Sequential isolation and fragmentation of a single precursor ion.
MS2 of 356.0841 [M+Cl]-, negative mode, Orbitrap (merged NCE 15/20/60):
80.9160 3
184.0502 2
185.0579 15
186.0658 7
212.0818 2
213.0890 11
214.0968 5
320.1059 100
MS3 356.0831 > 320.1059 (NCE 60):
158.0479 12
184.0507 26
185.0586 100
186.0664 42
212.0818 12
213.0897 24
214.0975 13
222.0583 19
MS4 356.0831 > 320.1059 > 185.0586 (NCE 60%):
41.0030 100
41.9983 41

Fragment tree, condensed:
C15H19ClN3O3S- -(ClH)-> C15H18N3O3S- -(C5H11O2S)-> C10H7N3O-
formula: C15H19N3O3S
smiles: CCCS(=O)(=O)Nc1cccc(-c2ccc(OCC)nn2)c1
